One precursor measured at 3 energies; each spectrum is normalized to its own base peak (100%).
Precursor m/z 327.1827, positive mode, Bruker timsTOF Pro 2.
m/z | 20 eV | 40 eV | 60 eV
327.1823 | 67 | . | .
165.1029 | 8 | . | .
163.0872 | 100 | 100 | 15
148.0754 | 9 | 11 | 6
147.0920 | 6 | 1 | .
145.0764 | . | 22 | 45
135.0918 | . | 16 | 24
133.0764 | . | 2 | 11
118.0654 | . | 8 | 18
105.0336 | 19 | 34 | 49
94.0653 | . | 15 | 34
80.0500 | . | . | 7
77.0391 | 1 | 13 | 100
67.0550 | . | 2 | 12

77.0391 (C6H5+) becomes the base peak at high energy, while 163.0872 (C9H11N2O+) holds that role at low energy.
- Which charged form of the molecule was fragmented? [M+H]+
- Label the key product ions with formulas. 163.0872 C9H11N2O+; 148.0754 C9H10NO+; 145.0764 C9H9N2+; 135.0918 C8H11N2+; 133.0764 C8H9N2+; 118.0654 C8H8N+; 105.0336 C7H5O+; 94.0653 C6H8N+
- Formula: C18H22N4O2
- Library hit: N-(2-{[2-methyl-4-(propan-2-yl)pyrimidin-5-yl]formamido}ethyl)benzamide
- Proposed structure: Cc1ncc(C(=O)NCCNC(=O)c2ccccc2)c(C(C)C)n1
